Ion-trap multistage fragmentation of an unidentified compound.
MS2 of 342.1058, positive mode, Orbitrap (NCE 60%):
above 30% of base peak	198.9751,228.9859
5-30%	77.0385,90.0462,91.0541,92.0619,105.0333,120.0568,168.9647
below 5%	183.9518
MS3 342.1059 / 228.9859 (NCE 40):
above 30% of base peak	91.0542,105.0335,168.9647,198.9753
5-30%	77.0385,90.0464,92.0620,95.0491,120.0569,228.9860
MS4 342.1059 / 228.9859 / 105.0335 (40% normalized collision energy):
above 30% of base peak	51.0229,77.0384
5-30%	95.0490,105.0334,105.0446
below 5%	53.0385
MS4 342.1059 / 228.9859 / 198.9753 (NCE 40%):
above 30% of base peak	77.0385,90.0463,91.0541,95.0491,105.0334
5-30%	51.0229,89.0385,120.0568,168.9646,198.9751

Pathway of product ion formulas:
C16H25BrNO2+, minus C7H15N gives C9H10BrO2+, minus C2H5BrO gives C7H5O+
C16H25BrNO2+, minus C7H15N gives C9H10BrO2+, minus CH2O gives C8H8BrO+
Ion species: [M+H]+. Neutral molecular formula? C16H24BrNO2. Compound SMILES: COc1cc(OC)c(CNC2CCCCCC2)cc1Br.
